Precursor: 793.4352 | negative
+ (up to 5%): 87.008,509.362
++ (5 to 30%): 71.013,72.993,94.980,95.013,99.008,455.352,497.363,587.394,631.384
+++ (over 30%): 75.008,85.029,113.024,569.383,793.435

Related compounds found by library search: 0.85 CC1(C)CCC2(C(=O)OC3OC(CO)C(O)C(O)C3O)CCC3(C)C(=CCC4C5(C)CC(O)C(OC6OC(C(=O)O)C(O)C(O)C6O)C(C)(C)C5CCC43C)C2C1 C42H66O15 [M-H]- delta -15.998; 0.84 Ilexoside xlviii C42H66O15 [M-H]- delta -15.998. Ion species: [M-H]-. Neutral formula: C42H66O14. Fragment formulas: 631.384 C36H55O9-, 569.383 C35H53O6-, 497.363 C32H49O4-, 455.352 C30H47O3-, 113.024 C5H5O3-, 95.013 C5H3O2-, 85.029 C4H5O2-, 75.008 C2H3O3-. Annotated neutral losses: C6H10O5 (an anhydrohexose) to 631.384. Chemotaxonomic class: Prenol lipids / Terpene glycosides. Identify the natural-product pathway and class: Terpenoids > Triterpenoids. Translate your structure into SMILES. CC1(C)CCC2(C(=O)OC3OC(CO)C(O)C(O)C3O)CCC3(C)C(=CCC4C5(C)CCC(OC6OC(C(=O)O)C(O)C(O)C6O)C(C)(C)C5CCC43C)C2C1. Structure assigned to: Wedelin. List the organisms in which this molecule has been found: Panax japonicus, Chenopodium quinoa, Panax stipuleanatus and others. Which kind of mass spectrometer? Orbitrap ID-X. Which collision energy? merged NCE 20/45/60.
